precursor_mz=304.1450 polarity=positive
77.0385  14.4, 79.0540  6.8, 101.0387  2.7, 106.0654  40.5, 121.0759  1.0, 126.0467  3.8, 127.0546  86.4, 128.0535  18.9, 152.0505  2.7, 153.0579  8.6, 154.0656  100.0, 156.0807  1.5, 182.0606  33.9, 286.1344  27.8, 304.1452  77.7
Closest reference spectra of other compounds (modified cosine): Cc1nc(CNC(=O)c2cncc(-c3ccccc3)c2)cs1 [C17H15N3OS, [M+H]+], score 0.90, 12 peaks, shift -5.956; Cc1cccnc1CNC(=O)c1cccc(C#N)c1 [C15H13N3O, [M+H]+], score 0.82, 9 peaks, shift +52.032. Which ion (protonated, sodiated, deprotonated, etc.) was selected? [M+H]+. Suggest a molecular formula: C19H17N3O. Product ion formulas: 286.1344 C19H16N3+; 182.0606 C12H8NO+; 154.0656 C11H8N+; 106.0654 C7H8N+; 77.0385 C6H5+. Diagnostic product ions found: 77.0385 = phenyl. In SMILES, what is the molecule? Cc1ccnc(CNC(=O)c2cncc(-c3ccccc3)c2)c1. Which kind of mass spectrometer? Bruker timsTOF Pro 2. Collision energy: stepped 20/40/60 eV. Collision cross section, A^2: 181.0.
